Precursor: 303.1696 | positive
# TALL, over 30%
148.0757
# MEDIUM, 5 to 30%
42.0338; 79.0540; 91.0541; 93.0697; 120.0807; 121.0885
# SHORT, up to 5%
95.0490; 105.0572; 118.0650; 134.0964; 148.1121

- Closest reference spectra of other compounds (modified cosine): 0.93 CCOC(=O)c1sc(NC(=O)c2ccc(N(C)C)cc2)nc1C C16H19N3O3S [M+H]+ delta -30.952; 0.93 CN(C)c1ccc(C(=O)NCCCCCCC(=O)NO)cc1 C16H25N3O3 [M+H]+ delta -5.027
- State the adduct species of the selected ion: [M+H]+
- Possible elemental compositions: C17H22N2O3 (-2.4 ppm), C17H25ClF2 (+3.4 ppm), C10H22N8OS (-4.6 ppm); 12 CHNOPSFCl formulas within 5 ppm
- Anyone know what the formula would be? C17H22N2O3
- What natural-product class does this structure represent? Polyketides > Linear polyketides
- Inferred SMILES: CC(C=CC(=O)NO)=CC(C)C(=O)c1ccc(N(C)C)cc1
- What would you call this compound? trichostatin A
- Organism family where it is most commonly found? Streptomycetaceae
- Which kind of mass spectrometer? Orbitrap ID-X
- Collision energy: NCE 60
